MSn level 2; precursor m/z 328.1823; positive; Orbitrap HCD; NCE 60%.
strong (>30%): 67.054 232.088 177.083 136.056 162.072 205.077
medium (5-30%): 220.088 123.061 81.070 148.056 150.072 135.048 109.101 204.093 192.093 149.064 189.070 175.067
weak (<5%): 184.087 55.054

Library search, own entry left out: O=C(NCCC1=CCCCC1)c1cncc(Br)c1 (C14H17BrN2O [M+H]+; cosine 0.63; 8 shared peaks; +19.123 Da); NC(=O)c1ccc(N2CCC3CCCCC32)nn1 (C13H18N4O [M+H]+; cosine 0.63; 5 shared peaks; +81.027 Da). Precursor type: [M+H]+. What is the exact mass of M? 327.1747. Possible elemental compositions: C19H22FN3O (+1.0 ppm), C21H26ClN (-1.1 ppm), C12H30N3O3PS (+1.4 ppm); 15 CHNOPSFCl formulas within 5 ppm. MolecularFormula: C19H22FN3O. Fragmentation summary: 232.088 C12H11FN3O+, 220.088 C11H11FN3O+, 205.077 C11H10FN2O+, 177.083 C10H10FN2+, 67.054 C5H7+. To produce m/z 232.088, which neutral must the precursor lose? C7H12. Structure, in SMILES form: O=c1c(NCCC2=CCCCC2)nccn1-c1ccc(C)c(F)c1.
